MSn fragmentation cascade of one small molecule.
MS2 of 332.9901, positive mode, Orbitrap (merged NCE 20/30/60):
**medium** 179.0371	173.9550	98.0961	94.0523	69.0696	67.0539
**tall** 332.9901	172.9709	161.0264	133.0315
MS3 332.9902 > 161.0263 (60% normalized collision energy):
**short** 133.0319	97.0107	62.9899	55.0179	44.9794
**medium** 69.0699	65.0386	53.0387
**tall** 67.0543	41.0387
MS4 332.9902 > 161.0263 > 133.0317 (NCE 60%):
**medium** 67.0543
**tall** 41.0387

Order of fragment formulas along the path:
C11H14BrN2O3S+ -(C5H5BrN2)-> C6H9O3S+ -(CO)-> C5H9O2S+
1. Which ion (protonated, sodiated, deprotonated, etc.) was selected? [M+H]+
2. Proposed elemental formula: C11H13BrN2O3S
3. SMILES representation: O=C(CC1CCS(=O)(=O)C1)Nc1ccc(Br)cn1
